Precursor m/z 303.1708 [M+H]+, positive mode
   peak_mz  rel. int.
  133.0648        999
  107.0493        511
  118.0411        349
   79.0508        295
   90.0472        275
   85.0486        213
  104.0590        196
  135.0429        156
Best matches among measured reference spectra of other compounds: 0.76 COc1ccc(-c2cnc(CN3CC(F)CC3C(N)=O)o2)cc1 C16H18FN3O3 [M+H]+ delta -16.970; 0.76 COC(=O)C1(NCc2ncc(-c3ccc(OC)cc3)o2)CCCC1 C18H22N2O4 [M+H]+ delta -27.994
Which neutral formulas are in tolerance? C17H22N2O3 (+1.6 ppm), C12H22F4N2O2 (+5.9 ppm), C15H19FN6 (-6.6 ppm), C10H19FN8O2 (+6.7 ppm); 21 CHNOPSFCl formulas within 10 ppm
Which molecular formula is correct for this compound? C17H22N2O3
Which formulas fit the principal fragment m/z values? 107.0493 C7H7O+; 90.0472 C7H6+
SMILES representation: COc1ccc(-c2cnc(CN3CCOCC3(C)C)o2)cc1
State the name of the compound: 4-{[5-(4-methoxyphenyl)-1,3-oxazol-2-yl]methyl}-3,3-dimethylmorpholine
Instrument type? Bruker timsTOF Pro 2
Collision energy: 60 eV
CCS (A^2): 178.2
